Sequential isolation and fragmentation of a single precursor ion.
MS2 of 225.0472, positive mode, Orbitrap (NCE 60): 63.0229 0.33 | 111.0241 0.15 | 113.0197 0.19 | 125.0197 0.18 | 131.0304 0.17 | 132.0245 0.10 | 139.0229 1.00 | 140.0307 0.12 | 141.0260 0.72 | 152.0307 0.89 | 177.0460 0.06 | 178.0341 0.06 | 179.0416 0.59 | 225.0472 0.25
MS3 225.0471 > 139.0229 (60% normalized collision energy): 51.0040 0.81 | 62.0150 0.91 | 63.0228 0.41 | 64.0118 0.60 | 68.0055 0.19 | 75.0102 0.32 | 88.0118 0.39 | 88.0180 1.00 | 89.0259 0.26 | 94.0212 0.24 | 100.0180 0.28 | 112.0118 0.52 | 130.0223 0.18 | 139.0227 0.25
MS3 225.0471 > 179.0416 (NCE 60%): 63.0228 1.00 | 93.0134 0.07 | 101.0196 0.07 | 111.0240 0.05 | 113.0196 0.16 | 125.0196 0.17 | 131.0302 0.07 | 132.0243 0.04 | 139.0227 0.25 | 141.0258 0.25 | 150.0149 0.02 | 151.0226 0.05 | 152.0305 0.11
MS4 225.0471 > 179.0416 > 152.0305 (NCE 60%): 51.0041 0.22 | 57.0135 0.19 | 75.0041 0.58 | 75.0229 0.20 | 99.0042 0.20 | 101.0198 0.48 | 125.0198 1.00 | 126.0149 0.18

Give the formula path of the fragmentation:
C10H7F2N2O2+ -(CH2O2)-> C9H5F2N2+ -(CHN)-> C8H4F2N+
1. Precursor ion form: [M+H]+
2. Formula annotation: C10H6F2N2O2
3. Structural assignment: O=C(O)c1ccn(-c2c(F)cccc2F)n1
